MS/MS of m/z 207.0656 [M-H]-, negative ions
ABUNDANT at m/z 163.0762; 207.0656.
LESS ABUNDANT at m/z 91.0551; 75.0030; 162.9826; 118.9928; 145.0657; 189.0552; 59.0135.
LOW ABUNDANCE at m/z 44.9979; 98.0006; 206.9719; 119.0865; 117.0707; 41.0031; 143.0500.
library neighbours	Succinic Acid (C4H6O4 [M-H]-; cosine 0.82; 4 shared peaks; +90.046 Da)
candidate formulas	C5H13N4O3P (+1.7 ppm), C9H14F2OS (-2.2 ppm), C12H13FS (+3.3 ppm), C11H12O4 (-3.3 ppm); 5 CHNOPSFCl formulas within 5 ppm
formula	C11H12O4
fragments	189.0552 C11H9O3-; 163.0762 C10H11O2-; 145.0657 C10H9O-; 91.0551 C7H7-; 59.0135 C2H3O2-
diagnostic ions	59.0135 = acetate or sugar cross-ring ion
class	Phenylpropanoids and polyketides / Phenylpropanoic acids
smiles	O=C(O)CC(Cc1ccccc1)C(=O)O
name	2-benzylsuccinic acid
instrument	Orbitrap ID-X, MSn scans merged into one pseudo-MS2
collision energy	stepped or merged NCE 20/30/40/60
